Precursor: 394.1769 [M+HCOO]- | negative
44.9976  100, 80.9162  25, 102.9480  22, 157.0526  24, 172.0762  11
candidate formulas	C11H21F2N9O2 (+0.2 ppm), C21H23N3O2 (-0.9 ppm), C15H28ClF4NO (-2.5 ppm), C9H26F2N7O3P (-4.5 ppm); 19 CHNOPSFCl formulas within 5 ppm
formula	C21H23N3O2
fragments	172.0762 C11H10NO-
groups	amide; methoxy; benzene ring; pyridine
smiles	c1ncccc1C(C)NC(=O)c1cc(-c2ccc(OC)cc2)cn1CC
name	1-ETHYL-4-(4-METHOXYPHENYL)-N-[1-(PYRIDIN-3-YL)ETHYL]-1H-PYRROLE-2-CARBOXAMIDE
instrument	Orbitrap ID-X
collision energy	NCE 60
